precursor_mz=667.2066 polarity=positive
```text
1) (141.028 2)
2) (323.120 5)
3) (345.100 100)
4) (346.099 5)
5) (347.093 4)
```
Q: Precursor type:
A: [2M+Na]+
Q: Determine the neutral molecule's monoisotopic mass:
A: 322.1084
Q: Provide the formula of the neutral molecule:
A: C16H19ClN2O3
Q: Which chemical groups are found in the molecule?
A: amide; lactam; benzene ring; morpholine; aryl chloride
Q: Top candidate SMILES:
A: O=C1CCC(C(=O)N2CCOC(c3ccc(Cl)cc3)C2)CN1
Q: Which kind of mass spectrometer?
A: Bruker timsTOF Pro 2
Q: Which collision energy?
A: stepped 20/40/60 eV
Q: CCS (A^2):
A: 251.6
